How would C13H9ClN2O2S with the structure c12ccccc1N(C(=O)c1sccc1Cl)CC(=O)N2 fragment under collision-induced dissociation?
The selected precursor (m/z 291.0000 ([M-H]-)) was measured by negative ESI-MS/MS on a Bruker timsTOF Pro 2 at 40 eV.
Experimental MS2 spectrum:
108.9752:5[C5HOS-] 116.9568:100[C4H2ClS-] 117.0458:49[C7H5N2-] 132.0326:3[C7H4N2O-] 145.0406:68[C8H5N2O-] 197.0168:8 227.0278:5[C12H7N2OS-] 232.9953:11[C11H6ClN2S-] 255.0234:6[C13H7N2O2S-] 290.9992:5[C13H8ClN2O2S-]
Ion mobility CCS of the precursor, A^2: 160.9
